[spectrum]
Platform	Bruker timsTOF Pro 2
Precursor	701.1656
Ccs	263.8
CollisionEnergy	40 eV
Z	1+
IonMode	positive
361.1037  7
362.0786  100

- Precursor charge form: [2M+Na]+
- Neutral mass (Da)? 339.0889
- Assigned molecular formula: C14H17N3O5S
- What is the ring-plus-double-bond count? 8
